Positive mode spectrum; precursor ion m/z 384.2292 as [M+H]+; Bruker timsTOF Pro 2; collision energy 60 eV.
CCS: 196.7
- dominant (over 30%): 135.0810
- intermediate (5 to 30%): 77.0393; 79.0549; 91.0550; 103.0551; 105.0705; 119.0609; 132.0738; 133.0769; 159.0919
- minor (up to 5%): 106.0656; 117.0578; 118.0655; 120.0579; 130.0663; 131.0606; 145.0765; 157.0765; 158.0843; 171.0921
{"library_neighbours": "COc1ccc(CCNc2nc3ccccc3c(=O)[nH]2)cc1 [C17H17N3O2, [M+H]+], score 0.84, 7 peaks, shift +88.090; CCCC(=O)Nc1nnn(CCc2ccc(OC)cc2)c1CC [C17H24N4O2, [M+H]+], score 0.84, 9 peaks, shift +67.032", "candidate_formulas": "C22H29N3O3 (+2.7 ppm), C17H35FNO5P (-4.6 ppm), C19H30F5NO (-7.4 ppm); 46 CHNOPSFCl formulas within 10 ppm", "formula": "C22H29N3O3", "fragments": "135.0810 C9H11O+, 105.0705 C8H9+, 103.0551 C8H7+, 91.0550 C7H7+, 79.0549 C6H7+", "diagnostic_ions": "91.0550 = benzyl/tropylium, 77.0393 = phenyl", "smiles": "COCCn1nccc1C12CCC(C1)C2C(=O)NCc1cc(C)cc(OC)c1", "name": "N-[(3-methoxy-5-methylphenyl)methyl]-1-[1-(2-methoxyethyl)-1H-pyrazol-5-yl]bicyclo[2.1.1]hexane-5-carboxamide"}
